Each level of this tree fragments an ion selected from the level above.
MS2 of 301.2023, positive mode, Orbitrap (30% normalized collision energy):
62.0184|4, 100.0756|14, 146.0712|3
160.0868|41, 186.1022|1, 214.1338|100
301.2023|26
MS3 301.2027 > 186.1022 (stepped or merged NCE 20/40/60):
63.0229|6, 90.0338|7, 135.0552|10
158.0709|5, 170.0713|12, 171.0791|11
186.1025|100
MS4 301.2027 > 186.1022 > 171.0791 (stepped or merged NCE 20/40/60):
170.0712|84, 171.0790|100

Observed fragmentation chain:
C17H25N4O+ -(C6H13NO)-> C11H12N3+ -(CH3)-> C10H9N3+
Q: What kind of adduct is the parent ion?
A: [M+H]+
Q: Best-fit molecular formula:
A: C17H24N4O
Q: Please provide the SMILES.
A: Cc1nc(N2CCCC(CN3CCOCC3)C2)ccc1C#N
